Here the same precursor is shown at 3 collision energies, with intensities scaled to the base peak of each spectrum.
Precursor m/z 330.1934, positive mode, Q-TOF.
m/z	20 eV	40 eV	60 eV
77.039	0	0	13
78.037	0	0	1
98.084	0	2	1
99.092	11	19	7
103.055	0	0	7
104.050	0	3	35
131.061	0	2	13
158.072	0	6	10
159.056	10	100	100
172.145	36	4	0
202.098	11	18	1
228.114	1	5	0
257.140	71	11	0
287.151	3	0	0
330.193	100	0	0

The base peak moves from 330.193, C17H24N5O2+, at the lowest energy to 159.056, C9H7N2O+, at the highest.
What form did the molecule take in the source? [M+H]+. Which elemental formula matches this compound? C17H23N5O2. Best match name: N-ethyl-2-[4-(5-methyl-1H-indazole-3-carbonyl)piperazin-1-yl]acetamide. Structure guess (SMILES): CCNC(=O)CN1CCN(C(=O)c2n[nH]c3ccc(C)cc23)CC1.
